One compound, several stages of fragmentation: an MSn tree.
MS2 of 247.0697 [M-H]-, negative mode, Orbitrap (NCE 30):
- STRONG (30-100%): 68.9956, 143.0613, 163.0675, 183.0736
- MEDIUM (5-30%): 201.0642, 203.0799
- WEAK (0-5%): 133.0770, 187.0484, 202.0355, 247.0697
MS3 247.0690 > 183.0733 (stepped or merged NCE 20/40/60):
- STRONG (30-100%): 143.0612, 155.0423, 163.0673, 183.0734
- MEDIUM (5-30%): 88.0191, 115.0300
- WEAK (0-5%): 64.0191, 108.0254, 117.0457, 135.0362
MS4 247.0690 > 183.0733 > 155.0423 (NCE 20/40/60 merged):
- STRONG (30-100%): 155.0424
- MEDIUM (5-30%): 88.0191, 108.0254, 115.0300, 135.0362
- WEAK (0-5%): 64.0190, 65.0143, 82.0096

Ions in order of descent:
C10H10F3N2O2- -(CHFO2)-> C9H9F2N2- -(C2H4)-> C7H5F2N2-
{"formula": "C10H11F3N2O2", "smiles": "O=C(O)Cn1nc(C(F)(F)F)c2c1CCCC2"}
